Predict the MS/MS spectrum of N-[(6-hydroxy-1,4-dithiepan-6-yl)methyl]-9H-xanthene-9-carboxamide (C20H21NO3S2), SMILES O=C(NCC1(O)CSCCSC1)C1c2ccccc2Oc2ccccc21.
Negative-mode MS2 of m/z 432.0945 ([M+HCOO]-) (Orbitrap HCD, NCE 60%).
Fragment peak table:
- >30%: 181.066
- 5-30%: 41.998, 44.998, 180.058
- <5%: 58.996, 153.071
